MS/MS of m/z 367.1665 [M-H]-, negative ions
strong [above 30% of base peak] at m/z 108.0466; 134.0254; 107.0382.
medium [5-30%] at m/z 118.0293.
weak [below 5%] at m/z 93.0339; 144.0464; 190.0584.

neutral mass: 368.1736
candidate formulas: C21H24N2O4 (+0.5 ppm), C11H25ClF4N6O (+6.3 ppm), C17H34ClO2PS (+8.7 ppm); 67 CHNOPSFCl formulas within 10 ppm
formula: C21H24N2O4
precursor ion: C21H23N2O4-
fragments: 134.0254 C7H4NO2-, 108.0466 C6H6NO-, 107.0382 C6H5NO-
groups: amide, lactam, benzene ring, furan
smiles: O=C(Nc1ccccc1OC1CCCC1)C1CC(=O)N(Cc2ccco2)C1
instrument: Bruker timsTOF Pro 2
collision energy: 60 eV
ccs: 191.6
